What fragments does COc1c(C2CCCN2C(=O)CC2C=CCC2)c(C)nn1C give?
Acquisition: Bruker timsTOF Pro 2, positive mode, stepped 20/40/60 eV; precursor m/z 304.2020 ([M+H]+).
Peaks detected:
0-5%: 111.056 [C5H7N2O+], 112.063 [C5H8N2O+], 165.102 [C9H13N2O+]
5-30%: 67.054 [C5H7+], 127.087 [C6H11N2O+], 149.071 [C8H9N2O+], 178.123 [C11H16NO+], 179.120 [C10H15N2O+]
30-100%: 70.065 [C4H8N+], 304.202 [C17H26N3O2+]
